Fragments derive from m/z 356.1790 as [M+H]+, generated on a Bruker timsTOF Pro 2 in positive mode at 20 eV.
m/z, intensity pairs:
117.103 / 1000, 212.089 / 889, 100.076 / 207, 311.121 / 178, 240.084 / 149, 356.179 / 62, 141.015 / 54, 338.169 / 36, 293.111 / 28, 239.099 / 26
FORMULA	C17H23F2N3O3
RDBE	7
GROUPS	amide; benzene ring; aryl fluoride
NAME	2-[(2,6-difluorophenyl)formamido]-N-[2-(dimethylcarbamoyl)ethyl]-3-methylbutanamide
SMILES	CC(C)C(NC(=O)c1c(F)cccc1F)C(=O)NCCC(=O)N(C)C
